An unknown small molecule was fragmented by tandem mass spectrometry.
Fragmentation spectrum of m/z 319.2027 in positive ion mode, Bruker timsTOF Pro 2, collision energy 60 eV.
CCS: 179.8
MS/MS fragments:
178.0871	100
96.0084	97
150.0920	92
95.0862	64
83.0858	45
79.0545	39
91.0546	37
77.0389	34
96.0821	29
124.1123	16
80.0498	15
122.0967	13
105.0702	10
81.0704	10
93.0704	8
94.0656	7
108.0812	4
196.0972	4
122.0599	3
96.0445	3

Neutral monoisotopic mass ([M+H]+): 319.2027 - 1.0073 = 318.1954 Da
The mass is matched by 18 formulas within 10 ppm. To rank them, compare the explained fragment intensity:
C18H26N2O3 +3.4 ppm, 95%
C11H26N8OS +1.2 ppm, 80%
C12H27N6O2P +6.6 ppm, 79%
C11H23FN8O2 +8.2 ppm, 79%
Fragment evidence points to C18H26N2O3; deviation +3.4 ppm, 7 rings plus double bonds.
Explained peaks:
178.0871 C10H12NO2+, loss of C8H15NO
150.0920 C9H12NO+, loss of C9H15NO2
96.0821 C6H10N+, loss of C12H17NO3
96.0084 C4H2NO2+, loss of C14H25NO
95.0862 C7H11+, loss of C11H16N2O3
91.0546 C7H7+, loss of C11H20N2O3
83.0858 C6H11+, loss of C12H16N2O3
79.0545 C6H7+, loss of C12H20N2O3
77.0389 C6H5+, loss of C12H22N2O3
ID: C1CCCCC1c1nc(C(=O)N2CCCC2C2CCCO2)co1  FORMULA: C18H26N2O3
